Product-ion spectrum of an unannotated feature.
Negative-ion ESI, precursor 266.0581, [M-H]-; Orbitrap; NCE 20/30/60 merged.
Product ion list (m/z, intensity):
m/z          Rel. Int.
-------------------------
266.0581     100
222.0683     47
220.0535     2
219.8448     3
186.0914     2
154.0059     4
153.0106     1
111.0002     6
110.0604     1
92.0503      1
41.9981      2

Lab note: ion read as [M-H]-, so M = 266.0581 + 1.0073 = 267.0654 Da.
Formula: C13H14ClNO3, -3.2 ppm, RDBE 7 (one of 14 candidates at 5 ppm).
Peak-by-peak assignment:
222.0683 C12H13ClNO-, loss of carbon dioxide (CO2)
154.0059 C7H5ClNO-, loss of C6H8O2
111.0002 C6H4Cl-, loss of C7H9NO3
These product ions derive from Clc1ccc(C(=O)N2CCC(C(=O)O)CC2)cc1, molecular formula C13H14ClNO3.
